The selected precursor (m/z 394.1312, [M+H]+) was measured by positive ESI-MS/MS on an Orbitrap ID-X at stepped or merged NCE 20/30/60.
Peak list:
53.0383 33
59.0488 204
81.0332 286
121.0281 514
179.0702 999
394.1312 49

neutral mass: 393.1246
fragments: 179.0702 C10H11O3+; 121.0281 C7H5O2+; 81.0332 C5H5O+; 59.0488 C3H7O+; 53.0383 C4H5+
formula: C19H23NO6S
rdbe: 9
groups: amide; sulfone; methoxy; benzene ring; pyrrolidine; furan
smiles: c1cc(C(=O)N2CCC(S(=O)(=O)Cc3ccco3)C2)ccc1OCCOC
